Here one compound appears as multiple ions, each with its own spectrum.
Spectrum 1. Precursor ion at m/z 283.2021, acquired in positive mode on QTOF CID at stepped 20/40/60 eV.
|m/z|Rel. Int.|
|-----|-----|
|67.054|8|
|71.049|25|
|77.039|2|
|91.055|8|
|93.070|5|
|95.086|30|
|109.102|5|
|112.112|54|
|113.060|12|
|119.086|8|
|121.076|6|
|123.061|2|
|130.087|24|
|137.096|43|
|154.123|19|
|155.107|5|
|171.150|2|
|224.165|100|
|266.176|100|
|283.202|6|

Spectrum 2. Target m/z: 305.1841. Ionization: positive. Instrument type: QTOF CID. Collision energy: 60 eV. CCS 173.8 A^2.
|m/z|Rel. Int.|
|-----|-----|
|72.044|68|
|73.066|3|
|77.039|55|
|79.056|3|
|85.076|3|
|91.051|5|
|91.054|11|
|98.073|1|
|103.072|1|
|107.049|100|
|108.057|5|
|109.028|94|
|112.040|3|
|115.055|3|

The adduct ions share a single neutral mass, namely 282.1948 from 283.2021 as [M+H]+, 282.1949 from 305.1841 as [M+Na]+.
Q: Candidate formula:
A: C15H26N2O3
Q: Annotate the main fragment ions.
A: from the [M+Na]+ precursor, 109.028 C6H5O2+, 107.049 C7H7O+, 91.054 C7H7+, 77.039 C6H5+, 72.044 C3H6NO+
Q: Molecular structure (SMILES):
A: NC(=O)CC(NC(=O)CC1CCCO1)C1CCCCC1
